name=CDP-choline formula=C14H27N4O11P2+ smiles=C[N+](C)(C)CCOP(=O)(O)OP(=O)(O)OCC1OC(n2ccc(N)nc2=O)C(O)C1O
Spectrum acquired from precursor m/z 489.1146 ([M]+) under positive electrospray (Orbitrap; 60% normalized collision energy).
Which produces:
184.0732 (100)(C5H15NO4P+) 86.0962 (18)(C5H12N+) 124.9996 (8)(C2H6O4P+) 60.0806 (4)(C3H10N+) 112.0503 (3)(C4H6N3O+) 104.1068 (3)(C5H14NO+)
